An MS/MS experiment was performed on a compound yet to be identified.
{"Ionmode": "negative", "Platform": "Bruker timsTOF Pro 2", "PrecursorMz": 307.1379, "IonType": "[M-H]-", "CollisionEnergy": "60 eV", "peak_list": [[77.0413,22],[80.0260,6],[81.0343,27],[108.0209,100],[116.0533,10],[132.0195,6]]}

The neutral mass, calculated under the [M-H]- assumption, is 307.1379 + 1.0073 = 308.1452 Da.
Within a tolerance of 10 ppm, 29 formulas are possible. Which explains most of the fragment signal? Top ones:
C15H18F2N4O +1.0 ppm, 100%
C12H19F3N4O2 -2.7 ppm, 96%
C13H23F2N2O2P -4.4 ppm, 96%
C14H23ClF2N2O -4.9 ppm, 96%
The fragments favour C15H18F2N4O (+1.0 ppm; RDBE 8).
Which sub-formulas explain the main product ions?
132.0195 C6H2N3O-, loss of C9H15F2N
108.0209 C4H2N3O-, loss of C11H15F2N
Proposed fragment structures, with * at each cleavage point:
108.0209 *C(=O)Nc1cnn(*)c1
Confirmed: CC(c1ccccc1)N(C)C(=O)Nc1cnn(CC(F)F)c1 (C15H18F2N4O).
